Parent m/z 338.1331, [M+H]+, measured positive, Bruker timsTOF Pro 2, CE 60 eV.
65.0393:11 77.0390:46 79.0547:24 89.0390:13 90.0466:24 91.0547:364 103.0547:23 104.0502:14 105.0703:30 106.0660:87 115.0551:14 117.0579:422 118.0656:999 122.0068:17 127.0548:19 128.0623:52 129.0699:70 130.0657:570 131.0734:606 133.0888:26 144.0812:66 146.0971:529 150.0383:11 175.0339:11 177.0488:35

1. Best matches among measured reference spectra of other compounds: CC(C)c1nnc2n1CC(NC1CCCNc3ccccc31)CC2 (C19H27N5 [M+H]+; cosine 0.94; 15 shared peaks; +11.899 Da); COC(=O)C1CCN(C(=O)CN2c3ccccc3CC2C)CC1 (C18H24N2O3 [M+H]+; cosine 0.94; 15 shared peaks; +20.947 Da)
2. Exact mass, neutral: 337.1249
3. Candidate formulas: C8H22ClF2N7OS (-1.5 ppm), C11H21ClFN7S (+1.9 ppm), C19H19N3OS (+2.8 ppm), C13H21ClF5NO (+7.8 ppm), C20H20NO2P (+7.9 ppm); 59 CHNOPSFCl formulas within 10 ppm
4. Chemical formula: C19H19N3OS
5. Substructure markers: 91.0547 = benzyl/tropylium, 77.0390 = phenyl
6. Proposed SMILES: c1cccc2c1CC(C)N2CC(=O)Nc1sc2c(c1C#N)CCC2
